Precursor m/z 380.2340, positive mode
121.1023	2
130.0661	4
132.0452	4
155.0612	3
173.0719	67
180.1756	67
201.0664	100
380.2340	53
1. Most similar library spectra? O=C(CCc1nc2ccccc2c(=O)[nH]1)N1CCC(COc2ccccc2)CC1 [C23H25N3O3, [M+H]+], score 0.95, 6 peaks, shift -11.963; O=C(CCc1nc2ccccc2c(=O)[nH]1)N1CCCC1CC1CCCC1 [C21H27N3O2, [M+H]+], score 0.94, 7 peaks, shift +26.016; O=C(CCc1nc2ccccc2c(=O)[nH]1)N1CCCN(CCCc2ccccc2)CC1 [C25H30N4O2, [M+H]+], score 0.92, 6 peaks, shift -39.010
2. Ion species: [M+H]+
3. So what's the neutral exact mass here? 379.2260
4. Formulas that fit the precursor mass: C23H29N3O2 (+2.0 ppm), C15H30F5N3O2 (+2.4 ppm), C19H35ClFNO3 (-5.9 ppm), C20H30F5N (-8.2 ppm); 36 CHNOPSFCl formulas within 10 ppm
5. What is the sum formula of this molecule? C23H29N3O2
6. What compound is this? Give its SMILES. O=C(CCc1nc2ccccc2c(=O)[nH]1)N1CCCC1CC1CC2CCC1C2
7. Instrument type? Bruker timsTOF Pro 2
8. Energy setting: 20/40/60 eV combined
9. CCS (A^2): 199.9
